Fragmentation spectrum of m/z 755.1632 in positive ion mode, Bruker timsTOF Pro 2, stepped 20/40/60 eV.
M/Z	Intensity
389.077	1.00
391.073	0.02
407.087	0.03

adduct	[2M+Na]+
formula	C17H19FN2O2S2
precursor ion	C34H38F2N4NaO4S4+
